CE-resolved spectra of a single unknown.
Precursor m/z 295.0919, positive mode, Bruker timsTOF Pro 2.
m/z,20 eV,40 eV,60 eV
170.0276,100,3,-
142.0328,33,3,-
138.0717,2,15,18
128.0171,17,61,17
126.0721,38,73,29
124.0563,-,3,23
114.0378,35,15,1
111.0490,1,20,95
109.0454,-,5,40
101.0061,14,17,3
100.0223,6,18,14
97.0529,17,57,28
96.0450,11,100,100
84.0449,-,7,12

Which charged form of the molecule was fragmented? [M+H]+. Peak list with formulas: 170.0276 C7H8NO2S+; 138.0717 C8H9FN+; 126.0721 C7H9FN+; 124.0563 C7H7FN+; 109.0454 C7H6F+; 97.0529 C5H7NO+; 84.0449 C4H6NO+. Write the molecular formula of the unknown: C14H15FN2O2S. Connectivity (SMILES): Cc1cc(CSCC(=O)Nc2ccc(C)c(F)c2)on1. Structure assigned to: N-(3-fluoro-4-methylphenyl)-2-{[(3-methyl-1,2-oxazol-5-yl)methyl]sulfanyl}acetamide.
